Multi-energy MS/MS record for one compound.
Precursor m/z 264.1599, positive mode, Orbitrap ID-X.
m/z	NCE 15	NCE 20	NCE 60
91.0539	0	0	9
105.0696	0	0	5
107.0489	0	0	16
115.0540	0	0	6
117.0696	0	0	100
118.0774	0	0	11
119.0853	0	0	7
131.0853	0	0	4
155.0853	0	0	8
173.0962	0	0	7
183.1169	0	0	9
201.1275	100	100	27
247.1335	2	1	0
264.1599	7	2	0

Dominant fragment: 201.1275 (C14H17O+) at low energy, 117.0696 (C9H9+) at high energy.
- In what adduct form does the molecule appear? [M+NH4]+
- So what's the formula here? C15H18O3
- Compound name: Loxoprofen
- Please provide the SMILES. CC(C(=O)O)c1ccc(CC2CCCC2=O)cc1
